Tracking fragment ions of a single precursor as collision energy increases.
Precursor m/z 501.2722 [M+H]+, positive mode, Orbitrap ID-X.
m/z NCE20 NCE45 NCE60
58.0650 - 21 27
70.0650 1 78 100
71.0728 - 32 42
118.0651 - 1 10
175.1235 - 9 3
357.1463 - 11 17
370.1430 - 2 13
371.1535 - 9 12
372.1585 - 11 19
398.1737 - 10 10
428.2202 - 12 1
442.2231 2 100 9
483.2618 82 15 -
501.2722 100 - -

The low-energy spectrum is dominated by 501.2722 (C27H33N8O2+), the high-energy spectrum by 70.0650 (C4H8N+).
1. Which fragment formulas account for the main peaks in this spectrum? 483.2618 C27H31N8O+; 428.2202 C24H26N7O+; 398.1737 C22H20N7O+; 372.1585 C20H18N7O+; 370.1430 C20H16N7O+; 357.1463 C20H17N6O+; 118.0651 C8H8N+; 71.0728 C4H9N+
2. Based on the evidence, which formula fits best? C27H32N8O2
3. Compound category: Organoheterocyclic compounds > Diazinanes > Piperazines
4. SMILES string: C=CCn1c(=O)c2cnc(Nc3ccc(N4CCN(C)CC4)cc3)nc2n1-c1cccc(C(C)(C)O)n1
